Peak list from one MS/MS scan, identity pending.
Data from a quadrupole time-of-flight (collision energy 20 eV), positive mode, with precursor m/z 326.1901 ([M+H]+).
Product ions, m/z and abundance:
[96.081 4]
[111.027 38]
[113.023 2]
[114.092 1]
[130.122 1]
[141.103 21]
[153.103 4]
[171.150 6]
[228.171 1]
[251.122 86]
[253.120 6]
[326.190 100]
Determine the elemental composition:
C16H27N3O2S
Predicted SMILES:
Cc1ccc(CNC(=O)CN2CCC(N(C)CCO)C2C)s1
